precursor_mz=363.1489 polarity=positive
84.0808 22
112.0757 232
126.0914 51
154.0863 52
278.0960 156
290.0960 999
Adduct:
[M+H]+
What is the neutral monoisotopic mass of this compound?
362.1413
Formulas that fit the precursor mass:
C12H25F2N2O6P (-0.6 ppm), C17H22N4O3S (+1.0 ppm), C14H20F2N4O5 (+4.0 ppm); 47 CHNOPSFCl formulas within 5 ppm
Empirical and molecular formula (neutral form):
C17H22N4O3S
Assign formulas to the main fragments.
290.0960 C14H16N3O2S+; 278.0960 C13H16N3O2S+; 112.0757 C6H10NO+
Diagnostic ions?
84.0808 = tetrahydropyridinium (piperidine type)
What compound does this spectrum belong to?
N-({5-[5-(1-ACETYLPIPERIDIN-4-YL)-1,2,4-OXADIAZOL-3-YL]THIOPHEN-2-YL}METHYL)PROPANAMIDE
Write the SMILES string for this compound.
O=C(C)N1CCC(c2nc(-c3ccc(CNC(=O)CC)s3)no2)CC1
Which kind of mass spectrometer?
Orbitrap ID-X
Energy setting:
30% (normalized)
